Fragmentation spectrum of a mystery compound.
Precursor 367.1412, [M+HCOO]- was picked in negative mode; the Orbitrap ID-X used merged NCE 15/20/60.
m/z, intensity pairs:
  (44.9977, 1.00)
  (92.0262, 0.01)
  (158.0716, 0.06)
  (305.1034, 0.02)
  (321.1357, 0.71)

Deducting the [M+HCOO]- adduct from the precursor gives 367.1412 - 44.9982 = 322.1430 Da.
Accurate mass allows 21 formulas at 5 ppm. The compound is C18H18N4O2 (+0.1 ppm, 12 rings plus double bonds).
Breaking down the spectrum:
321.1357 C18H17N4O2-, loss of formic acid from the adduct (CH2O2)
158.0716 C9H8N3-, loss of C10H11NO4
Cleavage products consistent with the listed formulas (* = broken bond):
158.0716 *c1ccnc(-c2cnn(C)c2)c1
Final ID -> c1cc(OC)cc(C(=O)NCc2ccnc(-c3cnn(C)c3)c2)c1 | C18H18N4O2
